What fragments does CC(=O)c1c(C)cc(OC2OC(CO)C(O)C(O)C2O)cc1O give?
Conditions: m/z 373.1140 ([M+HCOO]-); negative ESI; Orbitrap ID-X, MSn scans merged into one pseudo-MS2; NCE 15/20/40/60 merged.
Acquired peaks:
<327.106, 26>,
<165.055, 100>,
<149.024, 14>,
<123.045, 22>,
<121.066, 16>,
<105.035, 27>,
<81.035, 5>,
<79.055, 16>,
<65.003, 3>,
<41.003, 17>
